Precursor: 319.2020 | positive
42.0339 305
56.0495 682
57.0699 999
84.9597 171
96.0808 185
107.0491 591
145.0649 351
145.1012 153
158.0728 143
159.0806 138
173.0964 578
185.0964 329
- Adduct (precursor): [M+H]+
- Determine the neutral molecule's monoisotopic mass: 318.1943
- Neutral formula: C18H26N2O3
- Formula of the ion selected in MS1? C18H27N2O3+
- What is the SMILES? CC(C)(C)OC(=O)N1CCC2(CC1)CC(N)c1ccccc1O2
- MS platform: Orbitrap ID-X
- Which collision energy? 60% (normalized)
